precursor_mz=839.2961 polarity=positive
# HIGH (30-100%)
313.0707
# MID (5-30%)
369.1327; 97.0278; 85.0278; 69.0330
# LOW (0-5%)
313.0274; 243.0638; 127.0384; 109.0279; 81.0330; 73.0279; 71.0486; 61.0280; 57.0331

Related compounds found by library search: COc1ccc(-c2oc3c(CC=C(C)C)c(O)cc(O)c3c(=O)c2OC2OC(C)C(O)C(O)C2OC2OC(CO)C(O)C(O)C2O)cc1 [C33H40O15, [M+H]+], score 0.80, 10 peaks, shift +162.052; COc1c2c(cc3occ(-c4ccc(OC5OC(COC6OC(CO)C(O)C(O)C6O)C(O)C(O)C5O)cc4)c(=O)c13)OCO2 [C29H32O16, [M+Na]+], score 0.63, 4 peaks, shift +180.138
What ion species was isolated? [M+H]+
What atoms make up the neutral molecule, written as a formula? C39H50O20
What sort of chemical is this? Flavonoids
Pathway, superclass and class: Shikimates and Phenylpropanoids; Flavonoids
Output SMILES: COc1ccc(-c2oc3c(CC=C(C)C)c(OC4OC(CO)C(O)C(O)C4O)cc(O)c3c(=O)c2OC2OC(C)C(O)C(OC3OC(CO)C(O)C(O)C3O)C2O)cc1
Compound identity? Epimedin A1
Natural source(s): Vancouveria hexandra
Which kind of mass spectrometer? Orbitrap ID-X
CE: 60% (normalized)
